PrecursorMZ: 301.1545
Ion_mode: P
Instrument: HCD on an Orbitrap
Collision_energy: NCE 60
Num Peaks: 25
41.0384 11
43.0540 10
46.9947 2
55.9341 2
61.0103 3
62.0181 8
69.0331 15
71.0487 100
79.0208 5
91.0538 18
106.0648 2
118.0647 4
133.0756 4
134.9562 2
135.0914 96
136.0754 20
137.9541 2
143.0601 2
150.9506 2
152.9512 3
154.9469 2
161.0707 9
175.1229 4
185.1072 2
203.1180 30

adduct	[M+H]+
formula	C17H20N2O3
groups	amide; benzene ring
smiles	O=C(Nc1ccc2c(c1)N(C(=O)C1CCCO1)CC2)C1CC1
